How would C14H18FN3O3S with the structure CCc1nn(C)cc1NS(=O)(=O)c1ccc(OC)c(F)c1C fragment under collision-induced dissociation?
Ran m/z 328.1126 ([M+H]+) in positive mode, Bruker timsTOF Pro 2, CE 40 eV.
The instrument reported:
<m_z>69.0449 70.0527 83.0608 84.0682 93.0456 107.0607 109.0758 110.0718 124.0876 125.0950 139.0560 328.1131</m_z>
<rel_int>19 46 8 100 5 5 3 42 93 38 4 3</rel_int>
CCS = 176.8
